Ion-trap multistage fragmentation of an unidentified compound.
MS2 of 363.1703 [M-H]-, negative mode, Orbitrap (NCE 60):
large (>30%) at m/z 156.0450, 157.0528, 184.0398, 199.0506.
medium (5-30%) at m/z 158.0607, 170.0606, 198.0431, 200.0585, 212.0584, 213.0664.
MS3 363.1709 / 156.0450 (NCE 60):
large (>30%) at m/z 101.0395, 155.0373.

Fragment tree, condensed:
C22H23N2O3-, minus C12H17NO2 gives C10H6NO-
{"formula": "C22H24N2O3", "smiles": "CCOc1ccccc1CCNC(=O)C=Cc1c[nH]c2c(OC)cccc12"}
